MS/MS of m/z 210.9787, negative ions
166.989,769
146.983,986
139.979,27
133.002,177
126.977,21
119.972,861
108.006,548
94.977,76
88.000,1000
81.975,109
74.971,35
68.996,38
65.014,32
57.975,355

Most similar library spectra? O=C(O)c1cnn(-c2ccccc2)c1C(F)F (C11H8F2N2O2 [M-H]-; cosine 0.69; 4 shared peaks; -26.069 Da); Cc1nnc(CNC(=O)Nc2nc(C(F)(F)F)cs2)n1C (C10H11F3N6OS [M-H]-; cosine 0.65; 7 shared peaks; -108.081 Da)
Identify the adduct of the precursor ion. [M-H]-
Which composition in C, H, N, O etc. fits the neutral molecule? C5H3F3N2O2S
SMILES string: Nc1nc(C(=O)O)c(C(F)(F)F)s1
Instrument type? Orbitrap ID-X, MSn scans merged into one pseudo-MS2
Collision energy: merged NCE 15/20/40/60
